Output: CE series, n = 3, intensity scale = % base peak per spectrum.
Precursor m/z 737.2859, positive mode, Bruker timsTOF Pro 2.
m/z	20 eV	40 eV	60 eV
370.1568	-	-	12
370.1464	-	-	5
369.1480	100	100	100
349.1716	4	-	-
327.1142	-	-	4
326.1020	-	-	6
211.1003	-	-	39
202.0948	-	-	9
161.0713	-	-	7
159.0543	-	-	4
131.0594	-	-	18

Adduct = [2M+H]+
Fragments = 369.1480 C20H22ClN4O+, 211.1003 C11H16ClN2+, 131.0594 C8H7N2+
Formula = C20H21ClN4O
Smiles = O=C(Cc1c[nH]c2ncccc12)N1CCCN(c2ccccc2Cl)CC1
